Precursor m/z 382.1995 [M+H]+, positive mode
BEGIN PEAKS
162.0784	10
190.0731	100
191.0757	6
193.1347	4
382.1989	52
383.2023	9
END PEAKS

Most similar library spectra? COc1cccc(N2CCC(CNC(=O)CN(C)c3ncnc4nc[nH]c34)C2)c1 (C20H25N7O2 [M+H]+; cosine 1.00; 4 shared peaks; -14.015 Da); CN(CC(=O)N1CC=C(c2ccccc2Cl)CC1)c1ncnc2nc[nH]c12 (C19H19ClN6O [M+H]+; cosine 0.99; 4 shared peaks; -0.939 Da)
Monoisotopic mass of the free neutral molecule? 381.1913
Possible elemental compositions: C13H28ClF4N5O (+1.0 ppm), C18H27F4NO3 (-1.3 ppm), C19H23N7O2 (+2.4 ppm), C17H33Cl2N3O2 (-7.2 ppm), C24H23N5 (-8.2 ppm); 57 CHNOPSFCl formulas within 10 ppm
Composition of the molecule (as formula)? C19H23N7O2
What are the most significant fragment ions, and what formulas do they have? 193.1347 C11H17N2O+; 190.0731 C8H8N5O+; 162.0784 C7H8N5+
Any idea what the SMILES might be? COc1ccccc1N1CCC(NC(=O)CN(C)c2ncnc3nc[nH]c23)C1
What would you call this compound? N-[1-(2-methoxyphenyl)pyrrolidin-3-yl]-2-[methyl(7H-purin-6-yl)amino]acetamide
Which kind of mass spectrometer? Bruker timsTOF Pro 2
CE: 20 eV
CCS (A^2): 193.0
